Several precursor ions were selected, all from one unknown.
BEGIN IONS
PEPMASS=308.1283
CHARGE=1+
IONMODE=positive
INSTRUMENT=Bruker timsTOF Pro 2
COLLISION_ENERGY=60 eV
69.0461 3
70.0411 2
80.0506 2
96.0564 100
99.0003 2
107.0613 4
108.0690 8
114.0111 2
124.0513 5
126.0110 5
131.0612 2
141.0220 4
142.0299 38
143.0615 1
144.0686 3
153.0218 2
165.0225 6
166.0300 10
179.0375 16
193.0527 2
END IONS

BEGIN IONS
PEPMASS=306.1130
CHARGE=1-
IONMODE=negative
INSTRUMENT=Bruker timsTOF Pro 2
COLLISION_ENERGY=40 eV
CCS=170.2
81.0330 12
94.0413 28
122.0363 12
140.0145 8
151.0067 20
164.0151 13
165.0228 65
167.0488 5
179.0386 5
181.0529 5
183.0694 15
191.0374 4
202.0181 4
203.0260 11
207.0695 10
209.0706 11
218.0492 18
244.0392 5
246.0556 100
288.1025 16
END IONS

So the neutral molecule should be 307.1210 from 308.1283 as [M+H]+, 307.1203 from 306.1130 as [M-H]-.
Question: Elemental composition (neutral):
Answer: C14H18ClN5O
Question: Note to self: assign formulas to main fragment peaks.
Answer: from the [M+H]+ precursor, 179.0375 C9H8ClN2+, 165.0225 C8H6ClN2+, 142.0299 C9H4NO+, 126.0110 C6H5ClN+, 96.0564 C4H6N3+
Question: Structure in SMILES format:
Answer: CCCNc1ccc(Cl)cc1NC(=O)CCc1nnc[nH]1
